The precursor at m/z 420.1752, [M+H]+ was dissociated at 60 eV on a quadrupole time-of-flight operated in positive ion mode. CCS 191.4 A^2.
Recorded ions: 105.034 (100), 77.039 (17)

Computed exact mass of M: 419.1667. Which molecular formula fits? C24H25N3O2S. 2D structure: c1ccccc1C(=O)N1CCCC1C(=O)NCCc1ccc(-c2csc(C)n2)cc1.
